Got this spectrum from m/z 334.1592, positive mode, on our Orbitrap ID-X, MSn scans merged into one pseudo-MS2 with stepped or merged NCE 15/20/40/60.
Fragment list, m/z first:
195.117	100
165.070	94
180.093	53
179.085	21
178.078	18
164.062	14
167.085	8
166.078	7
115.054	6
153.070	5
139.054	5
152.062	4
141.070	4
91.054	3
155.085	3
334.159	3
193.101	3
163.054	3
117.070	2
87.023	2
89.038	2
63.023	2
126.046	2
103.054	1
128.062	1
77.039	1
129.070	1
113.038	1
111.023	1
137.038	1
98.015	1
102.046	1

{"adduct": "[M+H]+", "formula": "C22H20FNO", "smiles": "c1(C(=O)NC(c2ccccc2)c2cc(C)ccc2C)ccc(F)cc1"}
